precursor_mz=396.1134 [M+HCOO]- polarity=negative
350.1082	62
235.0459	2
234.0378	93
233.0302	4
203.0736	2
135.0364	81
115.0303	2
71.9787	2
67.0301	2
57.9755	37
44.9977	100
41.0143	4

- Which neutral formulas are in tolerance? C10H19ClFN9S (-1.3 ppm), C9H23ClFN5O4S (+2.5 ppm), C15H18FN5O2S (-3.8 ppm); 35 CHNOPSFCl formulas within 5 ppm
- Best-fit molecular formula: C15H18FN5O2S
- Assign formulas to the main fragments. 350.1082 C15H17FN5O2S-; 233.0302 C10H6FN4S-; 57.9755 CNS-
- Substructures: amide; methoxy; aniline nitrogen; thioether; benzene ring; aryl fluoride
- What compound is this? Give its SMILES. N(CCOC)C(=O)CSc1nnc2n1CCN2c1ccc(F)cc1
- MS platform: Orbitrap ID-X, MSn scans merged into one pseudo-MS2
- Which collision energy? stepped or merged NCE 15/20/40/60
